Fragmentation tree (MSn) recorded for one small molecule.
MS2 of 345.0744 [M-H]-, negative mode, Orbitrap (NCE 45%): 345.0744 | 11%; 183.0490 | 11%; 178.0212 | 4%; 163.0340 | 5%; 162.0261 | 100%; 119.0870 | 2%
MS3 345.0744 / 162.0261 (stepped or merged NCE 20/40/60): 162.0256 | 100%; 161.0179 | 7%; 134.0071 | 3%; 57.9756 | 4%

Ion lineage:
C17H17N2O2S2-, minus C9H11O2S gives C8H6N2S-
{"formula": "C17H18N2O2S2", "smiles": "Cc1cc(C)c(S(=O)(=O)Nc2nc3c(C)cccc3s2)c(C)c1"}
